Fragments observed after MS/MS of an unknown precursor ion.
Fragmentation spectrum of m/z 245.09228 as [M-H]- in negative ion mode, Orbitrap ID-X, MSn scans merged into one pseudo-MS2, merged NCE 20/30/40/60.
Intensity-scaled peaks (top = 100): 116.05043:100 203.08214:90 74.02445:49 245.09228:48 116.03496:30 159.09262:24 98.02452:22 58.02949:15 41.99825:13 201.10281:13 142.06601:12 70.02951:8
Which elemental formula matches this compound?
C13H14N2O3
Proposed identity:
N-Acetyl-L-tryptophan
Candidate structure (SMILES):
CC(=O)NC(Cc1c[nH]c2ccccc12)C(=O)O
